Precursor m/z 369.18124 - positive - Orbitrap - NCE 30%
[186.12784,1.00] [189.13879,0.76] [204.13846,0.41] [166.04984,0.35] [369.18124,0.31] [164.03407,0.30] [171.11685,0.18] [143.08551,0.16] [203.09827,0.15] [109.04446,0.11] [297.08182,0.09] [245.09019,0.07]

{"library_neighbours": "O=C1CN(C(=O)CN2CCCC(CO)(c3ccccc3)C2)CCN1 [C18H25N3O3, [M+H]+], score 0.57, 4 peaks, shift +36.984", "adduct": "[M+H]+", "candidate_formulas": "C21H24N2O4 (+1.0 ppm), C14H21F5N6 (-2.2 ppm), C19H29FN2S2 (-4.5 ppm); 30 CHNOPSFCl formulas within 5 ppm", "formula": "C21H24N2O4", "precursor_ion": "C21H25N2O4+", "fragments": "204.13846 C13H18NO+, 186.12784 C13H16N+, 171.11685 C13H15+, 166.04984 C8H8NO3+, 164.03407 C8H6NO3+, 143.08551 C11H11+", "smiles": "COC(=O)c1cncc(C(=O)N2CCC(C(O)c3ccccc3C)CC2)c1"}
